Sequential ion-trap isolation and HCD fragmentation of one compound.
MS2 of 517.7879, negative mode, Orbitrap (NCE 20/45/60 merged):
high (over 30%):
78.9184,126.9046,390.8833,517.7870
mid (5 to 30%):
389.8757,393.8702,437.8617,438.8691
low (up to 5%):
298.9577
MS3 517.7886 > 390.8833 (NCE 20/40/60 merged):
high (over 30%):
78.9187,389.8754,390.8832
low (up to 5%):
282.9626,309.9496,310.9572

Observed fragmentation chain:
C15H7Br2INO2- -(I)-> C15H7Br2NO2-
Adduct	[M-H]-
Formula	C15H8Br2INO2
Smiles	O=C1Nc2ccc(I)cc2C1=Cc1cc(Br)c(O)c(Br)c1
